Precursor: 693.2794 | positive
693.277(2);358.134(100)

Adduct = [2M+Na]+
Formula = C17H19F2N3O2
Precursor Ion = C34H38F4N6NaO4+
Instrument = Bruker timsTOF Pro 2
Collision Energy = stepped 20/40/60 eV
Ccs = 281.1
